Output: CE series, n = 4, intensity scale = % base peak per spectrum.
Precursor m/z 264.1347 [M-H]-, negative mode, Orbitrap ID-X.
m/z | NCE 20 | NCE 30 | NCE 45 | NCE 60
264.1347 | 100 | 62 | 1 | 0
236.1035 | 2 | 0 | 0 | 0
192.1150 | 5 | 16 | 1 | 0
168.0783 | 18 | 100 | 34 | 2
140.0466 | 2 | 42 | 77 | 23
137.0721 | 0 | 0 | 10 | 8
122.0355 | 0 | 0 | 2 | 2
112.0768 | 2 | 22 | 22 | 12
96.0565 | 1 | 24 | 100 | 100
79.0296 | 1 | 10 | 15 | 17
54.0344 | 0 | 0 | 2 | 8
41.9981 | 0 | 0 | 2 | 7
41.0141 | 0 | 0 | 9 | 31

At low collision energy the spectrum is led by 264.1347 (C13H18N3O3-); at high energy, 96.0565 (C4H6N3-) takes over.
Q: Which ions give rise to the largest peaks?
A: 192.1150 C10H14N3O-, 168.0783 C7H10N3O2-, 140.0466 C5H6N3O2-, 137.0721 C7H9N2O-, 112.0768 C6H10NO-, 96.0565 C4H6N3-, 79.0296 C4H3N2-
Q: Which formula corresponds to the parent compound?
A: C13H19N3O3
Q: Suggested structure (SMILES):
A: CCOC(=O)c1[nH]nc(NC(=O)C(C)C2CC2)c1C
